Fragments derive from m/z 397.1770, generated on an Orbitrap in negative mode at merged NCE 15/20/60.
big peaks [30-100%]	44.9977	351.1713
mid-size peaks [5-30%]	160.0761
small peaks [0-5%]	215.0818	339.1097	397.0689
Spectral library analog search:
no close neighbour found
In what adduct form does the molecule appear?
[M+HCOO]-
If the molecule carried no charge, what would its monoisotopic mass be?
352.1787
Neutral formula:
C21H24N2O3
Which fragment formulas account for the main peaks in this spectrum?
351.1713 C21H23N2O3-, 160.0761 C10H10NO-
Propose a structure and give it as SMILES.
CC(=O)N1CCc2cc(C(=O)NCC(O)c3cc(C)cc(C)c3)ccc21
